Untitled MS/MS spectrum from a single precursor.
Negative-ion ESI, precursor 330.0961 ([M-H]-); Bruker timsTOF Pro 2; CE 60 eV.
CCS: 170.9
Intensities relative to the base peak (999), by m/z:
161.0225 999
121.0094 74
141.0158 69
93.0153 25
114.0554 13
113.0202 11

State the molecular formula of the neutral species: C15H16F3NO4. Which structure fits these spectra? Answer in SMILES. CC(Oc1ccccc1C(F)(F)F)C(=O)N1CCC(C(=O)O)C1.
